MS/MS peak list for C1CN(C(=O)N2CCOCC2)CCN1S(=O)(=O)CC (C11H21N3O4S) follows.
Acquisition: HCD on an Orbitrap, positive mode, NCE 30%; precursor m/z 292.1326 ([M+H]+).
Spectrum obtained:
# TALL
114.055 [C5H8NO2+]
# MEDIUM
179.085 [C6H15N2O2S+]; 70.028 [C3H4NO+]; 113.071 [C5H9N2O+]
